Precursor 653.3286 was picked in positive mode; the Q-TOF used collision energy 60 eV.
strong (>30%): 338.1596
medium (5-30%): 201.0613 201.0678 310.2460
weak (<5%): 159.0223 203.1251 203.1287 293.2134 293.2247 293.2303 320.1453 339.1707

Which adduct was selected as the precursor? [2M+Na]+
Deduce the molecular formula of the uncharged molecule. C16H21N5O2
Which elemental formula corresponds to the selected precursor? C32H42N10NaO4+
Translate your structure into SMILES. CC(NC(=O)Cn1ccccc1=O)c1nnc2n1CCCCC2
